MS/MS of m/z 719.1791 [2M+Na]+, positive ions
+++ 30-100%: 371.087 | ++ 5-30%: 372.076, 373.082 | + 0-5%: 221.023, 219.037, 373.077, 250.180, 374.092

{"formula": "C17H17FN2O3S", "instrument": "Bruker timsTOF Pro 2", "collision_energy": "60 eV", "ccs": "263.3"}
